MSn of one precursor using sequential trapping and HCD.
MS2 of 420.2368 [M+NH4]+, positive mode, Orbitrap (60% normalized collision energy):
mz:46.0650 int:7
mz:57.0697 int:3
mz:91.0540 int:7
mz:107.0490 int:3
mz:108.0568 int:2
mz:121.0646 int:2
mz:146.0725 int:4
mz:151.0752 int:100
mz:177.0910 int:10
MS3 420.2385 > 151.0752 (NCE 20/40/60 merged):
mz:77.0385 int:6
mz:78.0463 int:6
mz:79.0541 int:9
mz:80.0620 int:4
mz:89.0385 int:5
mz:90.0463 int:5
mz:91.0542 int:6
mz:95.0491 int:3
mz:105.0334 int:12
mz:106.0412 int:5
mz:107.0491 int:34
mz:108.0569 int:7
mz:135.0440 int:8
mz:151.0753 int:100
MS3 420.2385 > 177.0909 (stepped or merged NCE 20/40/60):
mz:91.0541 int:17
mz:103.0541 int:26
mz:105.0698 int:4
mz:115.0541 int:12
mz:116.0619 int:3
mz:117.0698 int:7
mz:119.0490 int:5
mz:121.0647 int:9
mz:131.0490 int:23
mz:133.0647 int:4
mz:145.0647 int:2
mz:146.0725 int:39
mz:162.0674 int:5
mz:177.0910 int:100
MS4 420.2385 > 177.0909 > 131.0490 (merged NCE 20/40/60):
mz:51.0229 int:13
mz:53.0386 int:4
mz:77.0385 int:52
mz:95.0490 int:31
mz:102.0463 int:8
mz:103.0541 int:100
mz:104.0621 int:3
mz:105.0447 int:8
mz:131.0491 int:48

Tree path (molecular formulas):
C23H34NO6+ -(C14H23NO4)-> C9H11O2+
C23H34NO6+ -(C12H21NO4)-> C11H13O2+ -(C2H6O)-> C9H7O+
FORMULA: C23H30O6
SMILES: COc1ccc(CCC(O)c2cccc(OCC(=O)OC(C)(C)C)c2)cc1OC
